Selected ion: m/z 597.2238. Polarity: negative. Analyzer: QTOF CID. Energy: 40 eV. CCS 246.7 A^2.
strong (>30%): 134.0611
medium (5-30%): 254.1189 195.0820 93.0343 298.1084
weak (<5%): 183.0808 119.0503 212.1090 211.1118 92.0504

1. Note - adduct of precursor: [2M-H]-
2. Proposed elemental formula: C17H17NO4
3. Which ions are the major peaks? 298.1084 C17H16NO4-, 254.1189 C16H16NO2-, 195.0820 C14H11O-, 183.0808 C13H11O-, 134.0611 C8H8NO-, 119.0503 C8H7O-, 93.0343 C6H5O-
4. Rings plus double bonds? 10
5. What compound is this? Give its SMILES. CC(NC(=O)CC(=O)O)c1ccccc1Oc1ccccc1
